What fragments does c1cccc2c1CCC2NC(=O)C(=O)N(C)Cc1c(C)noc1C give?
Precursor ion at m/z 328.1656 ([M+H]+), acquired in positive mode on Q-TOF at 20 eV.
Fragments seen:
**big peaks [30-100%]** 110.061; 117.071
**mid-size peaks [5-30%]** 68.051; 212.104; 328.166
**small peaks [0-5%]** 115.053
Ion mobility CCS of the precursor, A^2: 173.6
